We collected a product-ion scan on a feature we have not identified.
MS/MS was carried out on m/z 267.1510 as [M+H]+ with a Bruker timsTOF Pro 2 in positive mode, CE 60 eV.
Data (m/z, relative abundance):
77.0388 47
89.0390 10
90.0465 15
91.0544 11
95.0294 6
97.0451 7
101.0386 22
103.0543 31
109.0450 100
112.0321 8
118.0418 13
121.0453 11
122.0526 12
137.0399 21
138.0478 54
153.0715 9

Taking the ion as [M+H]+, the neutral mass is 267.1510 - 1.0073 = 266.1437 Da.
12 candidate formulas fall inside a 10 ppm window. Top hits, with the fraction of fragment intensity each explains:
C14H19FN2O2 +2.5 ppm, 100%
C14H22N2OS -5.9 ppm, 73%
C17H18N2O +6.8 ppm, 64%
C7H16F2N8O +8.3 ppm, 54%
C9H22N4O3S +9.3 ppm, 56%
Note: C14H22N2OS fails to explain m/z 121.0453, but C14H19FN2O2 accounts for it as C8H6F+.
The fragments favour C14H19FN2O2 (+2.5 ppm; RDBE 6).
My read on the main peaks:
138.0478 C8H7FO+, loss of C6H13N2O
137.0399 C8H6FO+, loss of C6H14N2O
122.0526 C8H7F+, loss of C6H13N2O2
118.0418 C8H6O+, loss of C6H14FN2O
109.0450 C7H6F+, loss of C7H14N2O2; fluorobenzyl
103.0543 C8H7+, loss of C6H13FN2O2
101.0386 C8H5+, loss of C6H15FN2O2
90.0465 C7H6+, loss of C7H14FN2O2
77.0388 C6H5+, loss of C8H15FN2O2; phenyl
Substructure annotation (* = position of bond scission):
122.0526 *c1ccc(C(*)C)cc1F
This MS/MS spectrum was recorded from C=C(C)CNC(=O)NC(C)c1ccc(OC)c(F)c1, which has the formula C14H19FN2O2.
